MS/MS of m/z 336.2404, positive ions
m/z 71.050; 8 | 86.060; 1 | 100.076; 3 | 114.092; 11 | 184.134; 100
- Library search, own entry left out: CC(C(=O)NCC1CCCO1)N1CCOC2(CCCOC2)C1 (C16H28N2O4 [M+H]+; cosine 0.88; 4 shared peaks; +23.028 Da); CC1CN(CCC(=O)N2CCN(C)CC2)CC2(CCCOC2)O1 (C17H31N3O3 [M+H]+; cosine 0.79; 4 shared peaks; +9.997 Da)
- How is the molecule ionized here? [M+H]+
- Molecular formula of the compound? C17H29N5O2
- Formula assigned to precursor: C17H30N5O2+
- Which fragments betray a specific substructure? 100.076 = methylene-morpholinium
- Which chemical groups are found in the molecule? tertiary amine; morpholine
- Top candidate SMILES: CC(c1nnnn1C1CCCCC1)N1CCOC(C2CCCO2)C1
- Assigned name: 4-[1-(1-cyclohexyl-1H-1,2,3,4-tetrazol-5-yl)ethyl]-2-(oxolan-2-yl)morpholine
- Which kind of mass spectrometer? Bruker timsTOF Pro 2
- Energy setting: 20/40/60 eV combined
